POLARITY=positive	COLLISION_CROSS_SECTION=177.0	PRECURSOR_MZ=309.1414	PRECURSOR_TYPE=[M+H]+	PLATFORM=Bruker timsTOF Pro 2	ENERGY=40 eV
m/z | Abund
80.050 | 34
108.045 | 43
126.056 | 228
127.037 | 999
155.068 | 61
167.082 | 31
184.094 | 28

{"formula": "C16H18F2N2O2", "groups": "alcohol, tertiary amine, benzene ring, aryl fluoride", "smiles": "CC(CN1CC(c2cc(CO)on2)C1)c1cc(F)cc(F)c1"}
